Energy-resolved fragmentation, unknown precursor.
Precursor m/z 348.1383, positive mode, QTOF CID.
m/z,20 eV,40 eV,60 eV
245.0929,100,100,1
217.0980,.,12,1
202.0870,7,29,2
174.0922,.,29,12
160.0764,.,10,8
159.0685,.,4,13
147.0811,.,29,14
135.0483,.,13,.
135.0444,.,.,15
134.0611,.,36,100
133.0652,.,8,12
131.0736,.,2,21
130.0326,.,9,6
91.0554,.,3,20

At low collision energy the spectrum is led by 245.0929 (C13H13N2O3+); at high energy, 134.0611 (C8H8NO+) takes over.
{"adduct": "[M+H]+", "formula": "C17H21N3O3S", "smiles": "COc1ccc(-c2nc(CCNC(=O)N3CCSCC3)co2)cc1"}
